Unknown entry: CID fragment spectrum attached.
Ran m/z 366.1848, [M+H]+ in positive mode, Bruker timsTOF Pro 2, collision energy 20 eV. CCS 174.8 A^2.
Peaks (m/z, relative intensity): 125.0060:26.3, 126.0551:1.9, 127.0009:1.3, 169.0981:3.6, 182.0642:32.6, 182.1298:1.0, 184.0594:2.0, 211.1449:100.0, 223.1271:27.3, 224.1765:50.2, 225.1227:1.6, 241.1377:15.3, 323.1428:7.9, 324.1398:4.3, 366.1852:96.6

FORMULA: C18H27N3O3S
SMILES: Cc1cscc1C(=O)N(C)CCN(C(=O)C1CC(=O)N(C)C1)C(C)C
